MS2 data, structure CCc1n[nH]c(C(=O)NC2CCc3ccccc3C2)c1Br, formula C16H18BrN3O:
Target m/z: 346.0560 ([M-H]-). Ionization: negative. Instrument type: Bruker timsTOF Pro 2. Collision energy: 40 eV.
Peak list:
major (above 30% of base peak): [78.9187 [Br-] / 117.9298 / 172.9719 [C5H6BrN2-]]
minor (below 5%): [93.0449 [C5H5N2-] / 215.9768 [C6H7BrN3O-]]
Ion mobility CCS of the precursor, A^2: 180.9
